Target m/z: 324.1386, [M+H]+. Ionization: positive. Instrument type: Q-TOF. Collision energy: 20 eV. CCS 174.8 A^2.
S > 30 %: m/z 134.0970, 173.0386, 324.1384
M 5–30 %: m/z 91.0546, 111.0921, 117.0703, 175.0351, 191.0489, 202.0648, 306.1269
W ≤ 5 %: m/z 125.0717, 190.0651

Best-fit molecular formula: C15H21N3O3S
Write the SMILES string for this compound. Cc1nn(C)c(C)c1S(=O)(=O)NCC(O)Cc1ccccc1
